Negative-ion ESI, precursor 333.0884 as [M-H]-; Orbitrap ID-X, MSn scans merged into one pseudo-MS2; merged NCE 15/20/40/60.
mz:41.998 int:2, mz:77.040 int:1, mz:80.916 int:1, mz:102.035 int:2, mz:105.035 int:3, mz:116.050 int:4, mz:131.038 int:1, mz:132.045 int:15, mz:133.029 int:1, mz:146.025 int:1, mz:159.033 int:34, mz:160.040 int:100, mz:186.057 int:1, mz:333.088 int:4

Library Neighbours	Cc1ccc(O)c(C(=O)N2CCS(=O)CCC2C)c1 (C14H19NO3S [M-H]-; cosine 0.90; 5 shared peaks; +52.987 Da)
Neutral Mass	334.0954
Candidate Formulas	C19H14N2O4 (+1.0 ppm), C9H12F2N8O4 (+2.2 ppm), C16H15FN2O5 (-2.5 ppm); 43 CHNOPSFCl formulas within 5 ppm
Formula	C19H14N2O4
Fragments	160.040 C9H6NO2-, 159.033 C9H5NO2-, 132.045 C8H6NO-
Class	Indoles and derivatives / Indolyl carboxylic acids and derivatives
Name	phathalic-anhydride L-tryptophan
Smiles	O=C(O)C(Cc1c[nH]c2ccccc12)N1C(=O)c2ccccc2C1=O
